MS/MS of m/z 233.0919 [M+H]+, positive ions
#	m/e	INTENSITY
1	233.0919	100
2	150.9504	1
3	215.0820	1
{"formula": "C12H12N2O3", "smiles": "c1nc(C(=O)O)cn1-c1cc(C)ccc1OC", "instrument": "Orbitrap ID-X", "collision_energy": "NCE 20"}
